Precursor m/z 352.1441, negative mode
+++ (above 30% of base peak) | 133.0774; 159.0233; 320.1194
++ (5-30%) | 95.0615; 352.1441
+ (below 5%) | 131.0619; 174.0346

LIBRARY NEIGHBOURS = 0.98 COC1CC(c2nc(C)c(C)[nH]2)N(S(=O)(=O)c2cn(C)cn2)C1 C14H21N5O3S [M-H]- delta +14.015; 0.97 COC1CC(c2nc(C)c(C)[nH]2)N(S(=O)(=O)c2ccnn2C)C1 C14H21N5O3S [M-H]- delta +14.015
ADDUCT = [M-H]-
FORMULA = C15H23N5O3S
FRAGMENTS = 320.1194 C14H18N5O2S-, 159.0233 C5H7N2O2S-, 133.0774 C8H9N2-
SMILES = COC1CC(c2nc(C)c(C)[nH]2)N(S(=O)(=O)c2c(C)cnn2C)C1
INSTRUMENT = Bruker timsTOF Pro 2
COLLISION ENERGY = stepped 20/40/60 eV
CCS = 183.1
